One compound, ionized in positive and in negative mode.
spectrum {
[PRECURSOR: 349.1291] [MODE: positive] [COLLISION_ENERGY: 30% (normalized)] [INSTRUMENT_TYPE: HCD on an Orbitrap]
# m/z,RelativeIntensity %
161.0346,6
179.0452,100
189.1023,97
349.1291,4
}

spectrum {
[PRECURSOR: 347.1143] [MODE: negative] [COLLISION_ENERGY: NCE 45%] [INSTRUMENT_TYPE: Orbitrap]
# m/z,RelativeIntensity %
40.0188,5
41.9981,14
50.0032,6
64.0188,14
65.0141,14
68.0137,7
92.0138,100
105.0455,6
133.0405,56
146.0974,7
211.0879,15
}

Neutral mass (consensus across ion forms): 348.1218 from 349.1291 as [M+H]+, 348.1216 from 347.1143 as [M-H]-
Formula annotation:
C19H16N4O3
Peak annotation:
from the [M-H]- precursor, 146.0974 C10H12N-, 133.0405 C7H5N2O-, 65.0141 C3HN2-, 64.0188 C4H2N-, 41.9981 CNO-
Proposed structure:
Cc1nc(-c2cccc(NC(=O)c3cc(-c4ccco4)[nH]n3)c2)oc1C
